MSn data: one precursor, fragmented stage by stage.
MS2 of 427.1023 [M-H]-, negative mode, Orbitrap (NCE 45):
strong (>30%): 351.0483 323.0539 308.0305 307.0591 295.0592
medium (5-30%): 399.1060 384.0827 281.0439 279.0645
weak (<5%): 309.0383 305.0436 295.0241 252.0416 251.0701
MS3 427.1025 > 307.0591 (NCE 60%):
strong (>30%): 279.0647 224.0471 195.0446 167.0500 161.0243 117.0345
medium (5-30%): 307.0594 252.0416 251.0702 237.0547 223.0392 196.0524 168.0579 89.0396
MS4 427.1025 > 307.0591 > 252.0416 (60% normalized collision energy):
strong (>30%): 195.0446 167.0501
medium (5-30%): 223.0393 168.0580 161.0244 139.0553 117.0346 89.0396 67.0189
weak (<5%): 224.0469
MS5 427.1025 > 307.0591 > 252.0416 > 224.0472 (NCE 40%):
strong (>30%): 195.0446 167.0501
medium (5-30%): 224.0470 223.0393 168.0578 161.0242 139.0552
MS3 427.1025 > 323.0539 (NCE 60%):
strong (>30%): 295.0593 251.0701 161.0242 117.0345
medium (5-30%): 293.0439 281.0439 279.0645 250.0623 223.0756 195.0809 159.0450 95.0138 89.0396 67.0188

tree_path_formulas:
C22H19O9- -(C4H8O4)-> C18H11O5- -(C3H3O)-> C15H8O4- -(CO)-> C14H8O3-
C22H19O9- -(C4H8O3)-> C18H11O6-
formula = C22H20O9
class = Benzopyrans / 1-benzopyrans
smiles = c12cc3oc4c(C(O)CC(C)(C)O)ccc(O)c4c(=O)c3c(O)c1C1(O)C=COC1O2
